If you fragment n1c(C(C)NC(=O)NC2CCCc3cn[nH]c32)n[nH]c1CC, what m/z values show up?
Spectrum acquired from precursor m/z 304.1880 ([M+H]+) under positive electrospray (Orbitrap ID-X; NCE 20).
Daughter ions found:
98.0710 = 3 (C4H8N3+)
121.0757 = 100 (C7H9N2+)
124.0866 = 17 (C6H10N3+)
138.1023 = 38 (C7H12N3+)
141.1132 = 82 (C6H13N4+)
142.0973 = 8
167.0927 = 3 (C7H11N4O+)
184.1194 = 6 (C7H14N5O+)
